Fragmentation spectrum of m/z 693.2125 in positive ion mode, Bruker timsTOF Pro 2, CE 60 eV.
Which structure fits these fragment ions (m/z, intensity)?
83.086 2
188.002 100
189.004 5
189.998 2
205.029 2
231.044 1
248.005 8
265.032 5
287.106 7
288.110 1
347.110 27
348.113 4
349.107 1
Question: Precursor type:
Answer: [2M+H]+
Question: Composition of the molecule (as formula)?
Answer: C14H22N2O4S2
Question: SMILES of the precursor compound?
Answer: CCC1(CC)CN(C(=O)c2cc(S(N)(=O)=O)oc2C)CCS1
